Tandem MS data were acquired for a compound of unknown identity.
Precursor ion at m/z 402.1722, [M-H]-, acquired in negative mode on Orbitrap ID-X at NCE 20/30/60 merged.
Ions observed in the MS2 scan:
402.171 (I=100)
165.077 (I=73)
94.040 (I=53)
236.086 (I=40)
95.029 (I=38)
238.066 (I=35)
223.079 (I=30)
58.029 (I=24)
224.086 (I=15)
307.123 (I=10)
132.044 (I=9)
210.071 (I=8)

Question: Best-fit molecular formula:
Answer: C23H22FN5O
Question: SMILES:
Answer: O=C(CCNc1ncccn1)NCC(c1ccc(F)cc1)c1c[nH]c2ccccc12
